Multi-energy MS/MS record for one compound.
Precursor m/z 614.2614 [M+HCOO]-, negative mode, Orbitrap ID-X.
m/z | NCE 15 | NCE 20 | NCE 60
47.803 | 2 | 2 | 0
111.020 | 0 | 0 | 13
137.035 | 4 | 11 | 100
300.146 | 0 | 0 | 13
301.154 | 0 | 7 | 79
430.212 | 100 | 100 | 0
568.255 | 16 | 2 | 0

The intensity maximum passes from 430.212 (C26H28N3O3-) at low energy to 137.035 (C6H5N2O2-) at high energy.
FRAGMENTS	568.255 C32H34N5O5-; 430.212 C26H28N3O3-; 137.035 C6H5N2O2-
FORMULA	C32H35N5O5
SMILES	COc1ccc(C2(CNC(=O)C(Cc3c[nH]c4ccccc34)NC(=O)Nc3ccc([N+](=O)[O-])cc3)CCCCC2)cc1
NAME	ML-18
